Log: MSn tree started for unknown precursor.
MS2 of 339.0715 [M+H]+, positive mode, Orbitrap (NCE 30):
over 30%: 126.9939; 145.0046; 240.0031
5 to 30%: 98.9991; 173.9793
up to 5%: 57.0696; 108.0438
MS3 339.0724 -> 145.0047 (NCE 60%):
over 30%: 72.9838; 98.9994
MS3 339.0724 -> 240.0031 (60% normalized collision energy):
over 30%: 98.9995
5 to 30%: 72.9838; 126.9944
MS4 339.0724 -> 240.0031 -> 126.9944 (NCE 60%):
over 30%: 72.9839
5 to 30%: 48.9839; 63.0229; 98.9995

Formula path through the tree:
C13H15ClF3N2O3+ -(C5H9NO)-> C8H6ClF3NO2+ -(C2H2F3NO)-> C6H4ClO+
{"formula": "C13H14ClF3N2O3", "smiles": "c1cc2c(cc1Cl)OC(NC(=O)NC(C)CC)(C(F)(F)F)O2"}
